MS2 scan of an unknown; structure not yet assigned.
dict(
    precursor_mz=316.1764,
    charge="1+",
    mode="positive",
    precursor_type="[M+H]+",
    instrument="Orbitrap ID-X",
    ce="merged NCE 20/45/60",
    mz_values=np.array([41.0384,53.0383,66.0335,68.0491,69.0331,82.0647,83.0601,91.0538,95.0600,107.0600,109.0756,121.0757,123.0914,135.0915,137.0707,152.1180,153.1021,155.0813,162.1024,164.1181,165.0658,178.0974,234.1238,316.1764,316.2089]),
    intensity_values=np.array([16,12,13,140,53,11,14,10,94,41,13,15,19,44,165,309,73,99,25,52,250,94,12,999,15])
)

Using [M+H]+, the arithmetic 316.1764 - 1.0073 gives 315.1691 Da for M.
Note: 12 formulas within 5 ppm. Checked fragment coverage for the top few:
C16H21N5O2 -1.3 ppm, 100%
C11H22ClN9 +1.4 ppm, 59%
C13H22FN5O3 -4.9 ppm, 99%
Assigned: C16H21N5O2; ppm error -1.3; rings + double bonds 9.
With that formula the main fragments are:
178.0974 C9H12N3O+, loss of C7H10N2O
165.0658 C8H9N2O2+, loss of C8H13N3
152.1180 C8H14N3+, loss of C8H8N2O2
137.0707 C7H9N2O+, loss of C9H13N3O
68.0491 C4H6N+, loss of C12H16N4O2
Substructure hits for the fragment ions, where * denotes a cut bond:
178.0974 *C(=O)N1CC(Cn2cc(C)cn2)C1
165.0658 *C(=O)Cn1cnc(C)c(C)c1=O
152.1180 *N1CC(Cn2cc(C)cn2)C1
137.0707 *Cn1cnc(C)c(C)c1=O
Note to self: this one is Cc1cnn(CC2CN(C(=O)Cn3cnc(C)c(C)c3=O)C2)c1, C16H21N5O2.
